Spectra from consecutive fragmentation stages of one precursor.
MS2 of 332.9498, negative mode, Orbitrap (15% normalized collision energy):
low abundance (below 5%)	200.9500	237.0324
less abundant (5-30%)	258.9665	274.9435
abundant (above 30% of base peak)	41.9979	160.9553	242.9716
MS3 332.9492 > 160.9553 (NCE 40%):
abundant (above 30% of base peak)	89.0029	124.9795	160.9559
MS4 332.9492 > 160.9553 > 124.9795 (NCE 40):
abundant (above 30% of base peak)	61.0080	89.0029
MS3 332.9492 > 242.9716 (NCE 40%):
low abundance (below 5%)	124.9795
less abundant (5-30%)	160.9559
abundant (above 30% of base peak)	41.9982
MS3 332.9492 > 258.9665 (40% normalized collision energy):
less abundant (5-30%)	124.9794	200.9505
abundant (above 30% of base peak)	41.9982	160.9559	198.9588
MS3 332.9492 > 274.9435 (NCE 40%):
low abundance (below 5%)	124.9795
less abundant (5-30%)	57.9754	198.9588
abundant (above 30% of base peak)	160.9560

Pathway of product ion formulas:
C11H7Cl2N2O4S- -(C2H2O2S)-> C9H5Cl2N2O2-
C11H7Cl2N2O4S- -(C2H2O2)-> C9H5Cl2N2O2S-
ADDUCT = [M-H]-
FORMULA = C11H8Cl2N2O4S
SMILES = O=C(O)CSc1nnc(COc2ccc(Cl)cc2Cl)o1
